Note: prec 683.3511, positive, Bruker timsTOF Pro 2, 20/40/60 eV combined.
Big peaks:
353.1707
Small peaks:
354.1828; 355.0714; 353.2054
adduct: [2M+Na]+
neutral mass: 330.1804
formula: C16H22N6O2
